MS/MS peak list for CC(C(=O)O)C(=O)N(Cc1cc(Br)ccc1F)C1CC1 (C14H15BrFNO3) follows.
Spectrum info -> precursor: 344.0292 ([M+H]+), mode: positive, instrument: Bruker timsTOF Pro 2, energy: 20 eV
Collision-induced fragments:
{"mz_array": [186.9559,227.9826,244.0138,269.9929,284.0085,297.9880,326.0193,344.0297],
 "intensity_array": [1.00,0.02,0.54,0.19,0.02,0.53,0.19,0.16],
 "annotation": ["C7H5BrF+","C9H8BrFN+","C10H12BrFN+","C11H10BrFNO+","C12H12BrFNO+","C12H10BrFNO2+","C14H14BrFNO2+","C14H16BrFNO3+"]}
